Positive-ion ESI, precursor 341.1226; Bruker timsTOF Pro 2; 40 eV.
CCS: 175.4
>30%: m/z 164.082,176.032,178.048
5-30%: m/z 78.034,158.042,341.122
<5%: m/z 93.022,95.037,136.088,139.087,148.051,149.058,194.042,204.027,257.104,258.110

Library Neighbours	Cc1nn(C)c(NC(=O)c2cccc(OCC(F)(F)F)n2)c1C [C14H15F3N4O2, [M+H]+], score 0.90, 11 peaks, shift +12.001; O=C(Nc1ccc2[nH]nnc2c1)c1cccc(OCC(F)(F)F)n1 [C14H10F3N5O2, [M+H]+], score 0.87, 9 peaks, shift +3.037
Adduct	[M+H]+
Neutral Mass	340.1147
Formula	C15H15F3N4O2
Groups	amide, pyridine, trifluoromethyl
Name	N-[5-(dimethylamino)pyridin-3-yl]-6-(2,2,2-trifluoroethoxy)pyridine-2-carboxamide
Smiles	CN(C)c1cncc(NC(=O)c2cccc(OCC(F)(F)F)n2)c1
